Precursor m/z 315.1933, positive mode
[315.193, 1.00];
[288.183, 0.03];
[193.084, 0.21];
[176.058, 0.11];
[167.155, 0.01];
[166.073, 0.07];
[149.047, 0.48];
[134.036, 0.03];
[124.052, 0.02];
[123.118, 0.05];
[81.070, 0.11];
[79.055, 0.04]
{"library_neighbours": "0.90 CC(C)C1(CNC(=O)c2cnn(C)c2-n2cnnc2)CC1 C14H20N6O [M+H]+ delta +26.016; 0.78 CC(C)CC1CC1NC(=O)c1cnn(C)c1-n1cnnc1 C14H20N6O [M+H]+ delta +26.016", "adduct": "[M+H]+", "neutral_mass": "314.1855", "formula": "C16H22N6O", "smiles": "C1(C2CCCC(NC(=O)c3cnn(C)c3-n3cnnc3)C2)CC1", "instrument": "Bruker timsTOF Pro 2", "collision_energy": "20/40/60 eV combined", "ccs": "187.8"}
